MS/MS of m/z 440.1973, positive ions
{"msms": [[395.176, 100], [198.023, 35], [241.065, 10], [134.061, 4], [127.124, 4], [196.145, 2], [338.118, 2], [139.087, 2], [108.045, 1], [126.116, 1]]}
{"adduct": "[M+H]+", "neutral_mass": "439.1889", "candidate_formulas": "C24H26FN3O4 (-1.6 ppm), C19H29N5O5S (+2.5 ppm), C12H23F6N9O2 (+4.9 ppm), C20H36ClFNO2PS (+5.3 ppm), C22H31ClFN3OS (+9.1 ppm); 150 CHNOPSFCl formulas within 10 ppm", "formula": "C19H29N5O5S", "precursor_ion": "C19H30N5O5S+", "rdbe": "8", "smiles": "CC(=O)Nc1ccc(S(=O)(=O)N(C)CC(=O)N2CCN(C(C)(C)C(N)=O)CC2)cc1", "instrument": "Bruker timsTOF Pro 2", "collision_energy": "40 eV", "ccs": "204.1"}
